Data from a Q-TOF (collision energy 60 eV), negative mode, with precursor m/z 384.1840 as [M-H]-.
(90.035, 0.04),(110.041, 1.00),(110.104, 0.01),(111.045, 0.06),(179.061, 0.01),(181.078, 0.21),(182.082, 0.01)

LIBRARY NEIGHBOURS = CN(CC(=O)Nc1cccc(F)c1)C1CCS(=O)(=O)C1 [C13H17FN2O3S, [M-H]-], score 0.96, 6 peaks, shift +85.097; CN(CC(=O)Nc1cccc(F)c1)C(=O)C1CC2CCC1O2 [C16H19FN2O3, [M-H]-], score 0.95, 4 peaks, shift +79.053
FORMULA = C20H24FN5O2
PRECURSOR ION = C20H23FN5O2-
FRAGMENTS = 181.078 C9H10FN2O-, 110.041 C6H5FN-, 90.035 C6H4N-
RDBE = 11
GROUPS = amide, nitrile, benzene ring, pyrazole, aryl fluoride
SMILES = Cc1nn(CCC#N)c(C)c1CCC(=O)N(C)CC(=O)Nc1cccc(F)c1
